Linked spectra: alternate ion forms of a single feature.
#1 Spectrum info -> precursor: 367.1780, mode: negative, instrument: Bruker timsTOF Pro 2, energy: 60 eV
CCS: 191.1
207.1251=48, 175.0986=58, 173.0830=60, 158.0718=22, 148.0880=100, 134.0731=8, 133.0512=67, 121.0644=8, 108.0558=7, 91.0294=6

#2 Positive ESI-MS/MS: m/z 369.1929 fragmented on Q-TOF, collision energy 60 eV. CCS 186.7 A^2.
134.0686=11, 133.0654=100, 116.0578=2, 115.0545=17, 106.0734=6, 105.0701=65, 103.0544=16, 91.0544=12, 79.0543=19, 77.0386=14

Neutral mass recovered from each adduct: 368.1853 from 367.1780 as [M-H]-, 368.1856 from 369.1929 as [M+H]+.
1. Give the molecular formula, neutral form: C20H24N4O3
2. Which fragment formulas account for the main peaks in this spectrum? from the [M+H]+ precursor, 133.0654 C9H9O+; 115.0545 C9H7+; 105.0701 C8H9+; 103.0544 C8H7+; 79.0543 C6H7+
3. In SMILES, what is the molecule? COC1CC(c2nc(C3CC3)n[nH]2)N(C(=O)C2OCCc3ccccc32)C1
